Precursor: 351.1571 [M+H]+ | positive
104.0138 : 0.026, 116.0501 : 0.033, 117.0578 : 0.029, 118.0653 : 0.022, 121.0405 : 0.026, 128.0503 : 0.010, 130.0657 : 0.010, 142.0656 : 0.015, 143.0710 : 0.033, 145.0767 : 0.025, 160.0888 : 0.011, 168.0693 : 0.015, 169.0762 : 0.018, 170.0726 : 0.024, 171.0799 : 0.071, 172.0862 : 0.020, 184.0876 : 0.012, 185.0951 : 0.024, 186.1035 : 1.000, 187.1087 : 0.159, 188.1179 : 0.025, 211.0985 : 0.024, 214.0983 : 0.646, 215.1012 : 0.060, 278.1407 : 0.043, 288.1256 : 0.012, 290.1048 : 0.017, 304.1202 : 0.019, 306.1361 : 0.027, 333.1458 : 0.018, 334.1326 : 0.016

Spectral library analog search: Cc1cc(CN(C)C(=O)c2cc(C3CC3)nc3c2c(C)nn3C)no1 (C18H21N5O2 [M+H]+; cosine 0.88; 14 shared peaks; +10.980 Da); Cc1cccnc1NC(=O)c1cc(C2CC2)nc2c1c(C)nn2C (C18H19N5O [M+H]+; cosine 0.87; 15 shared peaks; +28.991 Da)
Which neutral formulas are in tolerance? C18H18N6O2 (+2.0 ppm), C14H23F5O4 (-5.2 ppm), C13H24FN4O4P (-6.0 ppm), C13H26F4N2S2 (+7.1 ppm), C10H25ClF2N6OS (+8.9 ppm); 73 CHNOPSFCl formulas within 10 ppm
Chemical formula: C18H18N6O2
Can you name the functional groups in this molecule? amide; pyridine; pyrazole
Connectivity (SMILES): Cc1nn(C)c2nc(C3CC3)cc(C(=O)Nc3cccc(C(N)=O)n3)c12
Instrument: Bruker timsTOF Pro 2
CE: 40 eV
Collision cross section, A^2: 176.7
